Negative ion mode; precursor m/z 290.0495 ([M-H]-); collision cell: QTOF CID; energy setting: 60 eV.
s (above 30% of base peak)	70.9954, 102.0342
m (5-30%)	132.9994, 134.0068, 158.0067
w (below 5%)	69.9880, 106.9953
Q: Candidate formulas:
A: C14H13NO4S (+0.9 ppm), C9H20Cl2NO3P (+3.4 ppm), C12H10FN5OS (-7.7 ppm), C13H16Cl2FNO (-8.7 ppm); 46 CHNOPSFCl formulas within 10 ppm
Q: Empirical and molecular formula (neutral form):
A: C14H13NO4S
Q: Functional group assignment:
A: carboxylic acid, ester, benzene ring, thiazole
Q: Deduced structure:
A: O(CC)C(=O)c1sc(-c2cccc(C(=O)O)c2)nc1C
